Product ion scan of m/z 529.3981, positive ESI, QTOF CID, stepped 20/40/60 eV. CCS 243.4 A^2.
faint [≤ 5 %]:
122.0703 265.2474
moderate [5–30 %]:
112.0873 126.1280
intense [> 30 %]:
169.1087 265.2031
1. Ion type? [2M+H]+
2. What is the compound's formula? C14H24N4O
3. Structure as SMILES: Cc1n[nH]c(C)c1NC(=O)CNC1CCCC1(C)C
